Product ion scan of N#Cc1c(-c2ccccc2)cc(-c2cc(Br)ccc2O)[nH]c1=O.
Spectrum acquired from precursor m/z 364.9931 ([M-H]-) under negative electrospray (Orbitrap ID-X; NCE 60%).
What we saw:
m/z,intensidade,atribuição
41.998,6.1,CNO-
78.919,100.0,Br-
167.061,3.9,C11H7N2-
170.945,7.3,C6H4BrO-
194.944,4.5,
195.940,13.2,
235.051,2.6,
257.071,6.7,C17H9N2O-
285.066,13.0,C18H9N2O2-
321.986,3.0,C17H9BrNO-
364.991,4.8,C18H10BrN2O2-
